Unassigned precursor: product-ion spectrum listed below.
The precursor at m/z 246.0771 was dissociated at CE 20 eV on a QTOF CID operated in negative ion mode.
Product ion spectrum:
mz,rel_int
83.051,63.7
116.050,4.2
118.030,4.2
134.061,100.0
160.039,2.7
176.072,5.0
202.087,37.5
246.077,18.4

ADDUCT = [M-H]-
FORMULA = C13H13NO4
SMILES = O=C(O)C1CN(C(=O)C2CC2)c2ccccc2O1
